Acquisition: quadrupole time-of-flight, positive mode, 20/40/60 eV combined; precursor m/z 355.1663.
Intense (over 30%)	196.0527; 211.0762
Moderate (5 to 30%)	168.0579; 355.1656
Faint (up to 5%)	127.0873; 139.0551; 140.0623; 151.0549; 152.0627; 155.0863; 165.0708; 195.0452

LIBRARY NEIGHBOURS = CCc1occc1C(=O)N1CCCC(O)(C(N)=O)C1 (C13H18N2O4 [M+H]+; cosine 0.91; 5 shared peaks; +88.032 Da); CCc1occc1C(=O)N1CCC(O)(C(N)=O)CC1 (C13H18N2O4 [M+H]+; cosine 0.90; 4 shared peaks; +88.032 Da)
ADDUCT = [M+H]+
CANDIDATE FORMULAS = C23H21F3 (-1.4 ppm), C20H22N2O4 (+3.0 ppm), C14H24F2N2O6 (-3.4 ppm), C11H27N6O3PS (-3.6 ppm), C12H27ClN6O2S (-4.1 ppm); 65 CHNOPSFCl formulas within 10 ppm
FORMULA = C20H22N2O4
FRAGMENTS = 211.0762 C14H11O2+, 196.0527 C13H8O2+, 168.0579 C12H8O+, 165.0708 C13H9+
SMILES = COc1ccccc1-c1ccccc1C(=O)N1CC(O)C(CC(N)=O)C1
